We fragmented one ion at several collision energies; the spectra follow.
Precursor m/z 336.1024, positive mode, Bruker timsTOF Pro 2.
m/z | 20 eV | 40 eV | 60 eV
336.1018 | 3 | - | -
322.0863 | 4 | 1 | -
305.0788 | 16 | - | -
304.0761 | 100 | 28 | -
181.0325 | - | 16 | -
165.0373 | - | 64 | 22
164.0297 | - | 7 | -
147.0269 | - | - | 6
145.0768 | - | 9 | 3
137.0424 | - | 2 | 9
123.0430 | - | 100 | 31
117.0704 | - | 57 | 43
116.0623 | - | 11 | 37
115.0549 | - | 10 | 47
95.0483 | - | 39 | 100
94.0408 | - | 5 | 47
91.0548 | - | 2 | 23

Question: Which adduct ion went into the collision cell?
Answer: [M+H]+
Question: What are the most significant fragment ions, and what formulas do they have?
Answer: 304.0761 C14H14N3O3S+; 181.0325 C9H9O2S+; 165.0373 C9H9OS+; 117.0704 C9H9+; 116.0623 C9H8+; 115.0549 C9H7+; 94.0408 C4H4N3+; 91.0548 C7H7+
Question: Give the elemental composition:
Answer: C15H17N3O4S
Question: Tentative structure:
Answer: COC(=O)c1cc(NS(=O)(=O)c2ccc3c(c2)CCC3)n(C)n1
